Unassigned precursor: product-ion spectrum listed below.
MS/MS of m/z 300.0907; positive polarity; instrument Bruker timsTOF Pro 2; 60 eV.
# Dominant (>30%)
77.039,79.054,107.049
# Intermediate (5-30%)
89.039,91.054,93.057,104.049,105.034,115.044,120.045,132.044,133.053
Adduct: [M+H]+
Neutral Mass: 299.0827
Precursor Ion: C13H18NO5S+
Fragments: 107.049 C7H7O+, 105.034 C7H5O+, 91.054 C7H7+, 89.039 C7H5+, 79.054 C6H7+, 77.039 C6H5+
Diagnostic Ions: 91.054 = benzyl/tropylium, 77.039 = phenyl
Formula: C13H17NO5S
Rdbe: 6
Groups: carboxylic acid, methoxy, sulfonamide, benzene ring
Smiles: C=CC(C)NS(=O)(=O)c1ccc(OC)c(CC(=O)O)c1
